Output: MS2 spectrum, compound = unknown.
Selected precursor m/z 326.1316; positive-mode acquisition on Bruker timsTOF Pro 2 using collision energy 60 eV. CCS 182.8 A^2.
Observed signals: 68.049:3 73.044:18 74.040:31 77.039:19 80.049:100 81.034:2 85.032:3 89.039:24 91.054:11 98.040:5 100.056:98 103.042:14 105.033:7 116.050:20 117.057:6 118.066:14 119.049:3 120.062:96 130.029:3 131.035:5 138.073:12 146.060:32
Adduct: [M+H]+
Neutral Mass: 325.1238
Precursor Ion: C15H18F2N3O3+
Diagnostic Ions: 77.039 = phenyl
Formula: C15H17F2N3O3
Rdbe: 8
Groups: alcohol; methoxy; nitrile; urea; benzene ring; pyrrolidine
Smiles: COc1cc(CNC(=O)N2CC(F)(F)CC2CO)ccc1C#N
Name: N-[(4-cyano-3-methoxyphenyl)methyl]-4,4-difluoro-2-(hydroxymethyl)pyrrolidine-1-carboxamide
